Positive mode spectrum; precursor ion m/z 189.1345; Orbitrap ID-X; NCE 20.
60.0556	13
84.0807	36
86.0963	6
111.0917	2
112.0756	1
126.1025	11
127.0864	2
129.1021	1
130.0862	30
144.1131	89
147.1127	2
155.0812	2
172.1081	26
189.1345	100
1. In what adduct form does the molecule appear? [M+H]+
2. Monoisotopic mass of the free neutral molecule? 188.1273
3. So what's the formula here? C7H16N4O2
4. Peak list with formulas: 172.1081 C7H14N3O2+, 144.1131 C6H14N3O+, 130.0862 C6H12NO2+, 84.0807 C5H10N+, 60.0556 CH6N3+
5. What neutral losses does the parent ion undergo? H3N (ammonia) to 172.1081
6. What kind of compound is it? Amino acids, peptides, and analogues
7. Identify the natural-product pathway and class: Amino acids and Peptides / Small peptides
8. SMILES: NC(N)=NCCCCC(N)C(=O)O
9. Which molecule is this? L-Homoarginine
10. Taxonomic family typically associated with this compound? Fabaceae
